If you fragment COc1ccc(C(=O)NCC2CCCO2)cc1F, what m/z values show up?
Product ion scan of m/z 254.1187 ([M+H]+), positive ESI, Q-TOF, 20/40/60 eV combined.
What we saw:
75.0233; 3 | 77.0393; 6 | 95.0296; 13
97.0452; 2 | 110.0166; 9 | 125.0403; 10
153.0358; 100 | 254.1195; 9
Collision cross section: 154.1
